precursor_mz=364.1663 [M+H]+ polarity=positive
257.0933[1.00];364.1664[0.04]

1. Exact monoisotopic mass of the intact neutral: 363.1583
2. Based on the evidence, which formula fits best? C21H21N3O3
3. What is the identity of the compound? 3-[2-(3,5-dimethyl-1,2-oxazol-4-yl)acetamido]-N-(3-methylphenyl)benzamide
4. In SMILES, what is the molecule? Cc1cccc(NC(=O)c2cccc(NC(=O)Cc3c(C)noc3C)c2)c1
5. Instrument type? Bruker timsTOF Pro 2
6. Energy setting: 20 eV
7. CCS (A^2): 191.3
